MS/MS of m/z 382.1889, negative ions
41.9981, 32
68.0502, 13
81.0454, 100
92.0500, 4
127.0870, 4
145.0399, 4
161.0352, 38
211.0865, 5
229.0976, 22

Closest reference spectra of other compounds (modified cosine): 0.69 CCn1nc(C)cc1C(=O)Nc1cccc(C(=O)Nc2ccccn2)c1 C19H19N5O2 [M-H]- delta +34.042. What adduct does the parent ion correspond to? [M-H]-. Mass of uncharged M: 383.1957. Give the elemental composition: C20H25N5O3. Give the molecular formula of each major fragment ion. 161.0352 C8H5N2O2-, 81.0454 C4H5N2-, 41.9981 CNO-. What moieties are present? amide; benzene ring; piperidine; pyrazole. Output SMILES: CCn1nc(C)cc1C(=O)Nc1ccccc1C(=O)N1CCC(C(N)=O)CC1. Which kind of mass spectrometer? Orbitrap ID-X. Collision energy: NCE 60.
